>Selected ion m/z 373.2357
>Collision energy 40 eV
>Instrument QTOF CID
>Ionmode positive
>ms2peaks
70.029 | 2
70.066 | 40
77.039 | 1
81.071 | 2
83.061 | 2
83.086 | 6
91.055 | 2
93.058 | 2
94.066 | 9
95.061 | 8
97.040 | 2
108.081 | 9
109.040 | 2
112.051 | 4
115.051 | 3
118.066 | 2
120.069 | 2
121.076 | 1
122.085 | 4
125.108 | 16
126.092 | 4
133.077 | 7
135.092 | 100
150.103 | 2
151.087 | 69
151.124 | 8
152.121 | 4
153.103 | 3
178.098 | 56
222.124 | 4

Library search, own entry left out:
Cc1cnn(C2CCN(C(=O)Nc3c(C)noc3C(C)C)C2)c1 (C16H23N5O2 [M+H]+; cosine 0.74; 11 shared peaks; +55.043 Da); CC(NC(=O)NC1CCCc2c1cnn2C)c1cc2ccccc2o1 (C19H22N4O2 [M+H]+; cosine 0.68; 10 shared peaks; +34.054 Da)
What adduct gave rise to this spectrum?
[M+H]+
Formula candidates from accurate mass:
C19H28N6O2 (+2.8 ppm), C15H33FN2O7 (+3.3 ppm), C20H33FO5 (-7.5 ppm), C12H33FN8S2 (+8.2 ppm), C13H33ClN6O4 (+8.7 ppm); 43 CHNOPSFCl formulas within 10 ppm
Neutral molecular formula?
C19H28N6O2
Exercise: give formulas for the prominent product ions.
178.098 C9H12N3O+, 151.087 C8H11N2O+, 135.092 C8H11N2+, 125.108 C7H13N2+, 70.066 C4H8N+
Identity:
N-[1-(3-cyclohexyl-1,2,4-oxadiazol-5-yl)ethyl]-2-(1-methyl-1H-pyrazol-4-yl)pyrrolidine-1-carboxamide
SMILES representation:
n1oc(C(C)NC(=O)N2CCCC2c2cnn(C)c2)nc1C1CCCCC1
